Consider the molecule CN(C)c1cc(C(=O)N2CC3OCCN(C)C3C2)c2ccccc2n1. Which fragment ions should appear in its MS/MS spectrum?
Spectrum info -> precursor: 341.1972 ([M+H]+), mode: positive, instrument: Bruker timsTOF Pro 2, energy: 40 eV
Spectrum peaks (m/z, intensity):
112.0765	23	C6H10NO+
130.0656	5	C9H8N+
144.0816	7
158.0855	2	C10H10N2+
170.0610	3	C11H8NO+
171.0923	55	C11H11N2+
173.1075	21	C11H13N2+
186.1151	12
199.0873	61	C12H11N2O+
201.1021	17	C12H13N2O+
214.1348	11	C13H16N3+
216.1140	6	C12H14N3O+
228.1134	16	C13H14N3O+
230.1284	9	C13H16N3O+
268.1456	3	C16H18N3O+
341.1975	100	C19H25N4O2+
